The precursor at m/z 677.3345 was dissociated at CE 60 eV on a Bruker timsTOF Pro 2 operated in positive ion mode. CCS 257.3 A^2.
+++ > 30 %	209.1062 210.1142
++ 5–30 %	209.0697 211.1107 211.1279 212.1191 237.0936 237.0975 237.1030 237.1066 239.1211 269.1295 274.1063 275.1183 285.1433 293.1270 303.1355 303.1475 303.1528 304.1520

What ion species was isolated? [2M+H]+
Top-ranked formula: C20H22N2O3
Key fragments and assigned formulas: 303.1475 C20H19N2O+; 293.1270 C18H17N2O2+; 275.1183 C18H15N2O+; 269.1295 C16H17N2O2+; 237.1030 C15H13N2O+; 209.1062 C14H13N2+; 209.0697 C13H9N2O+
Notes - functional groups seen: amide, alcohol, benzene ring, indole
Known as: N-(9-ethyl-9H-carbazol-3-yl)-2-hydroxy-2-(1-hydroxycyclobutyl)acetamide
Proposed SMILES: CCn1c2ccccc2c2cc(NC(=O)C(O)C3(O)CCC3)ccc21
